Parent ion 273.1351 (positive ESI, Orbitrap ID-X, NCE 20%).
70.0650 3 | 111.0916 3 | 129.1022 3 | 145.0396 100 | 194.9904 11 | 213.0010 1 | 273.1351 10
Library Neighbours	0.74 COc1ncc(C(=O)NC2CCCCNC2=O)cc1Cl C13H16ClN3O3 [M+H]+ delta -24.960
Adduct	[M+H]+
Formula	C14H16N4O2
Fragments	145.0396 C8H5N2O+; 111.0916 C6H11N2+; 70.0650 C4H8N+
Smiles	[nH]1cnc2ccc(C(=O)N3CCC(NC(C)=O)C3)cc12
